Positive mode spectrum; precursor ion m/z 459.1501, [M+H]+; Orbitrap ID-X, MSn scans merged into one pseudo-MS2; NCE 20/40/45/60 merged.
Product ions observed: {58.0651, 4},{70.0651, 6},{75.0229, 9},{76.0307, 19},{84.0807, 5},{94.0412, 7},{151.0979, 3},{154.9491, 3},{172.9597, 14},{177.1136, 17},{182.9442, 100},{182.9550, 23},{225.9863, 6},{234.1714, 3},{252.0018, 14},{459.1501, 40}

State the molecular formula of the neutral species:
C21H27BrN6O
Can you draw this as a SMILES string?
Cc1cc(N2CCN(C)CC2)nc(N2CCN(C(=O)c3ccc(Br)cc3)CC2)n1
